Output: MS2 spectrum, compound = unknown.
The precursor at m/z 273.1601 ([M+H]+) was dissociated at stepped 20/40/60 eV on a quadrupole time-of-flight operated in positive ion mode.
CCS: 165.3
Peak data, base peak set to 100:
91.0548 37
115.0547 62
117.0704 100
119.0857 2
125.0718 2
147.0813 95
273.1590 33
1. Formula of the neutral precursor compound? C16H20N2O2
2. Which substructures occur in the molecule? alcohol; tertiary amine; nitrile; benzene ring; pyrrolidine
3. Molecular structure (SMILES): N#CCC1(O)CCN(Cc2cccc3c2CCOC3)C1
